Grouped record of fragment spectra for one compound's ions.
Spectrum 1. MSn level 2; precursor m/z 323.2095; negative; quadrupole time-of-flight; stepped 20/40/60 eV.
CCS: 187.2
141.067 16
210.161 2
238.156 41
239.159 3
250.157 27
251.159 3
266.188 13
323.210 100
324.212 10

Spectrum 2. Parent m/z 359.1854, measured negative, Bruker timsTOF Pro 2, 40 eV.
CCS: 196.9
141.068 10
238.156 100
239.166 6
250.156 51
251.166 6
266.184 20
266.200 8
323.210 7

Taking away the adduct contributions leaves 324.2168 from 323.2095 as [M-H]-; 324.2160 from 359.1854 as [M+Cl]-.
Formula: C16H28N4O3. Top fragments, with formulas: from the [M-H]- precursor, 266.188 C14H24N3O2-, 250.157 C13H20N3O2-, 238.156 C12H20N3O2-, 141.067 C6H9N2O2-. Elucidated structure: CN1C(=O)CCC(NC(=O)NC2CC(C)(C)NC(C)(C)C2)C1=O.
